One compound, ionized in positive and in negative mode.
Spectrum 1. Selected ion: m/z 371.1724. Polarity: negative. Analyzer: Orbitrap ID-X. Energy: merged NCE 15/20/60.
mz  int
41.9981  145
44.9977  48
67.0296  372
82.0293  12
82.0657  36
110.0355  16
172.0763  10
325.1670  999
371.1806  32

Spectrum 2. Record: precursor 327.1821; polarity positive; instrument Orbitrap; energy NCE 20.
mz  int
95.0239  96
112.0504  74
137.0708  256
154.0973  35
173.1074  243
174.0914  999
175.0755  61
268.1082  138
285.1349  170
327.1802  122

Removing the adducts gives 326.1742 from 371.1724 as [M+HCOO]-, 326.1748 from 327.1821 as [M+H]+.
FORMULA: C18H22N4O2
FRAGMENTS: from the [M+H]+ precursor, 285.1349 C15H17N4O2+; 268.1082 C15H14N3O2+; 174.0914 C11H12NO+; 173.1074 C11H13N2+; 137.0708 C7H9N2O+
SMILES: CC(C)n1nccc1C(=O)NC1CCC(=O)NC1c1ccccc1
NAME: rac-N-[(2R,3S)-6-oxo-2-phenylpiperidin-3-yl]-1-(propan-2-yl)-1H-pyrazole-5-carboxamide
